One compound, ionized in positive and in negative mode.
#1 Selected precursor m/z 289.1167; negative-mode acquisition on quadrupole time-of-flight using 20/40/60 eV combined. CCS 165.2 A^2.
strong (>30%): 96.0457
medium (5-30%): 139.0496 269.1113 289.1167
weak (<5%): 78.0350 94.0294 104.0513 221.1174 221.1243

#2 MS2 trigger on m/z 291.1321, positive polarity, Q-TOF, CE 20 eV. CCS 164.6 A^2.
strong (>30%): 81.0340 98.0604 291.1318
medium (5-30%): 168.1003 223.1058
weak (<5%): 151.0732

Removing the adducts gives 290.1240 from 289.1167 as [M-H]-, 290.1248 from 291.1321 as [M+H]+.
Formula: C13H17F3N2O2
Fragments: from the [M+H]+ precursor, 223.1058 C9H14F3N2O+, 168.1003 C7H13F3N+, 98.0604 C5H8NO+, 81.0340 C5H5O+
Name: 3-[(furan-2-yl)methyl]-1-[3-(trifluoromethyl)cyclohexyl]urea
Smiles: O=C(NCc1ccco1)NC1CCCC(C(F)(F)F)C1
